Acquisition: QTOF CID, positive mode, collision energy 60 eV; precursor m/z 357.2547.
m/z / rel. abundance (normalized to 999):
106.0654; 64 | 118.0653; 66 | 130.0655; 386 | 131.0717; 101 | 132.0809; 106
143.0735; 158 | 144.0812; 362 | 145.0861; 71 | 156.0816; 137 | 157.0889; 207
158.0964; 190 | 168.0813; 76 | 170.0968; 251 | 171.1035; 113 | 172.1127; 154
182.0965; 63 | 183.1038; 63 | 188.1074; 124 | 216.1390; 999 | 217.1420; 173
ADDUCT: [M+H]+
PRECURSOR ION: C22H33N2O2+
FORMULA: C22H32N2O2
RDBE: 8
GROUPS: amide; aniline nitrogen; benzene ring
SMILES: CC1CCC(NC(=O)C(C)N2CC3(CCOCC3)c3ccccc32)CC1
